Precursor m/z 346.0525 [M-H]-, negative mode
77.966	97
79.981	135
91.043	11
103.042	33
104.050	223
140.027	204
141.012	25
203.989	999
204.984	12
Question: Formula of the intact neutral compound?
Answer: C14H18ClNO5S
Question: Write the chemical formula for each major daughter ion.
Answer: 203.989 C7H7ClNO2S-, 104.050 C7H6N-, 103.042 C7H5N-, 79.981 H2NO2S-, 77.966 NO2S-
Question: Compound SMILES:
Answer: Cc1ccc(S(=O)(=O)NCC2(C(=O)O)CCOCC2)cc1Cl
Question: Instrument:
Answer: Bruker timsTOF Pro 2
Question: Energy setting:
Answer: 60 eV
Question: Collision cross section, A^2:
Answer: 176.7
